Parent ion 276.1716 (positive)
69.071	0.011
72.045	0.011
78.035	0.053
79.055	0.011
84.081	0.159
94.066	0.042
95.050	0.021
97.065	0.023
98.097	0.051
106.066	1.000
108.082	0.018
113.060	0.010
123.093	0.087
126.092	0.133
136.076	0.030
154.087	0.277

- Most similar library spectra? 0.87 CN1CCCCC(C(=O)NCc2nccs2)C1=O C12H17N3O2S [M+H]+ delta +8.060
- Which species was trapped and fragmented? [M+H]+
- Which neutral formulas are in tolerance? C13H26NO3P (-2.6 ppm), C15H21N3O2 (+3.4 ppm), C10H22ClN7 (+6.5 ppm), C8H18FN9O (+9.0 ppm), C10H19F2N7 (-9.7 ppm); 10 CHNOPSFCl formulas within 10 ppm
- Elemental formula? C15H21N3O2
- Peak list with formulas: 154.087 C8H12NO2+, 126.092 C7H12NO+, 123.093 C7H11N2+, 106.066 C7H8N+, 84.081 C5H10N+
- What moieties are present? amide; lactam; pyridine
- Structural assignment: CN1CCCCC(C(=O)NCCc2ccccn2)C1=O
- MS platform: Bruker timsTOF Pro 2
- CE: 40 eV
- Collision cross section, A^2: 162.2
